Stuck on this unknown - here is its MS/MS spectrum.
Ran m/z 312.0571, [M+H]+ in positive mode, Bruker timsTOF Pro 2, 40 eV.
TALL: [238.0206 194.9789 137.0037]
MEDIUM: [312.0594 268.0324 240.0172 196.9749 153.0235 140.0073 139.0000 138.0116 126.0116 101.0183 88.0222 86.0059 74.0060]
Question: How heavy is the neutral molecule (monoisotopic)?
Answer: 311.0495
Question: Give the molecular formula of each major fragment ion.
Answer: 238.0206 C10H9ClN3S+, 194.9789 C8H4ClN2S+, 138.0116 C5H4N3S+
Question: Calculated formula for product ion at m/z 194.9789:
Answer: C8H4ClN2S+
Question: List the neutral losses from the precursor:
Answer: C3H6O2 (C3H6O2 (methyl acetate or propionic acid)) to 238.0206
Question: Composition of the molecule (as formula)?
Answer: C13H14ClN3O2S
Question: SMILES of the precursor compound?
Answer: c1(-c2ccccc2Cl)nnc(N2CCOC(CO)C2)s1
